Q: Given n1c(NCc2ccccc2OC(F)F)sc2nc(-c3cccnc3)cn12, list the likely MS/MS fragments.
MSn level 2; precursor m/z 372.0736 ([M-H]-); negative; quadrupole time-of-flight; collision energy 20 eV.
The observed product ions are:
147.0564  19; 175.0206  24; 176.0284  40; 197.0531  55; 216.0342  10 (C9H6N5S-); 322.0766  8 (C16H12N5OS-); 372.0734  100 (C17H12F2N5OS-)
